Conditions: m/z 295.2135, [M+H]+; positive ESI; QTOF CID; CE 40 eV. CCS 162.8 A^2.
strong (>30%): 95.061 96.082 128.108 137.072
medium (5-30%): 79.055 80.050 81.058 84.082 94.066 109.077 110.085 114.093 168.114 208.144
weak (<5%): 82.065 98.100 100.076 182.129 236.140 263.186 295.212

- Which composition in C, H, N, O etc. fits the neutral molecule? C15H26N4O2
- Substructures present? amide, methoxy, tertiary amine, pyrrolidine, imidazole
- Compound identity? N-{[(2S,4S)-4-methoxy-1-methylpyrrolidin-2-yl]methyl}-N-methyl-3-(1-methyl-1H-imidazol-5-yl)propanamide
- Identify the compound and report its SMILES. COC1CC(CN(C)C(=O)CCc2cncn2C)N(C)C1
